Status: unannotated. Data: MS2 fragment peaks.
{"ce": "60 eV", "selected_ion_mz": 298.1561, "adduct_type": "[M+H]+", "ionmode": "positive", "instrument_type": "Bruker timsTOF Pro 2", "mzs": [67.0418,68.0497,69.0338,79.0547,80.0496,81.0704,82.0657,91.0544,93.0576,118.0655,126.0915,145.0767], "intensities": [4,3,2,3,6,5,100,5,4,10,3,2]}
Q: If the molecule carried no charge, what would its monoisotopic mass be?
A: 297.1477
Q: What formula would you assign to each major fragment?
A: 91.0544 C7H7+; 82.0657 C5H8N+; 81.0704 C6H9+; 80.0496 C5H6N+; 67.0418 C4H5N+
Q: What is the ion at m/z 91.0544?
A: C7H7+
Q: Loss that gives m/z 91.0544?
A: C10H13N3O2
Q: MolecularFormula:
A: C17H19N3O2
Q: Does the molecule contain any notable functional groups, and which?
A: secondary amine, benzene ring, pyrrolidine, furan
Q: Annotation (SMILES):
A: Cc1ccc2oc(-c3noc(CC4CNCC4C)n3)cc2c1
